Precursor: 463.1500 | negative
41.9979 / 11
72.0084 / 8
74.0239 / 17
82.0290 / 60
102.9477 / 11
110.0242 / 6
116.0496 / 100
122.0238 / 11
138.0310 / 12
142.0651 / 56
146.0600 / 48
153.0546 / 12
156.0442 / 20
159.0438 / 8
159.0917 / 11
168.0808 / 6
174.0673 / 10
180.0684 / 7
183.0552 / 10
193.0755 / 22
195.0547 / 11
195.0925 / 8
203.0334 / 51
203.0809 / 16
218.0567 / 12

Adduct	[M-H]-
Neutral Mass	464.1584
Formula	C25H24N2O7
Diagnostic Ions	74.0239 = glycinate; 41.9979 = cyanate
Class	Carboxylic acids and derivatives
Smiles	COc1cc(OC)c2c(C)c(CC(=O)NC(Cc3c[nH]c4ccccc34)C(=O)O)c(=O)oc2c1
Name	EiM07-20344
Instrument	Orbitrap ID-X
Collision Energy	NCE 60%
